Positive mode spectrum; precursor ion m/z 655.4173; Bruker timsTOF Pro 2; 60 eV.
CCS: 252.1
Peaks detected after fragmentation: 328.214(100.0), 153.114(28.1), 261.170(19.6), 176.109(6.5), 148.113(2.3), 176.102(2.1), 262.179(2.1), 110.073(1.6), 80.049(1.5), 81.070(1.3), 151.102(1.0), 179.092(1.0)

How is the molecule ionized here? [2M+H]+. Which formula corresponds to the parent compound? C18H25N5O. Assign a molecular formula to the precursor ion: C36H51N10O2+. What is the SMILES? CCc1nnc2n1CCN(C(=O)C1CCC(n3cccc3)CC1)C2.
